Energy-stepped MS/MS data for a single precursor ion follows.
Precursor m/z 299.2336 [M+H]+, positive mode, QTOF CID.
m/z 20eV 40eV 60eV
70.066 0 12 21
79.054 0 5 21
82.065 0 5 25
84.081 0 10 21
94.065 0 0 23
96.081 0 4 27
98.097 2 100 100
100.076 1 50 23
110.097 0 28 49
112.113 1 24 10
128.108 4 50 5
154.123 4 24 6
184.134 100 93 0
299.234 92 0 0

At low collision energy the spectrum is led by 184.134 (C10H18NO2+); at high energy, 98.097 (C6H12N+) takes over.
Q: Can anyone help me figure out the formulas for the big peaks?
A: 184.134 C10H18NO2+; 154.123 C9H16NO+; 128.108 C7H14NO+; 112.113 C7H14N+; 110.097 C7H12N+; 100.076 C5H10NO+; 98.097 C6H12N+; 96.081 C6H10N+
Q: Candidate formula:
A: C16H30N2O3
Q: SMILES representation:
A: CN1C2(CCC2)COCC1(CO)CNC1COC(C)(C)C1
